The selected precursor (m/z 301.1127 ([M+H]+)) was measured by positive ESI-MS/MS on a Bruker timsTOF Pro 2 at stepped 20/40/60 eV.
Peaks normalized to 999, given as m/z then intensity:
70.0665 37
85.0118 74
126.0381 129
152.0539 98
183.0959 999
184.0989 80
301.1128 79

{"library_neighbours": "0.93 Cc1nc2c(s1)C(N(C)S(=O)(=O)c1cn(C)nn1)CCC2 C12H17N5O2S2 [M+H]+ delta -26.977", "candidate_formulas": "C20H13FN2 (-2.8 ppm), C15H16N4OS (+3.1 ppm), C12H20N4OS2 (-8.1 ppm), C12H26ClO2PS (-8.5 ppm); 42 CHNOPSFCl formulas within 10 ppm", "formula": "C15H16N4OS", "precursor_ion": "C15H17N4OS+", "fragments": "183.0959 C9H15N2S+; 152.0539 C8H10NS+; 126.0381 C6H8NS+; 70.0665 C4H8N+", "smiles": "Cc1nc2c(s1)C(N(C)C(=O)c1ccc(C#N)[nH]1)CCC2"}
